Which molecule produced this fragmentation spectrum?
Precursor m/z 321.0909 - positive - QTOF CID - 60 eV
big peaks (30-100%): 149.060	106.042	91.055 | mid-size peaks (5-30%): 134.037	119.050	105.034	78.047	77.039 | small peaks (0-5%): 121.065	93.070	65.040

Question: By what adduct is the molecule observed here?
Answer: [M+H]+
Question: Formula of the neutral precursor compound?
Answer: C15H16N2O4S
Question: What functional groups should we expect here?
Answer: carboxylic acid; amide; methoxy; benzene ring; thiazole
Question: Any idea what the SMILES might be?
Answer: COc1cc(C)ccc1C(=O)NC(C)c1ncc(C(=O)O)s1
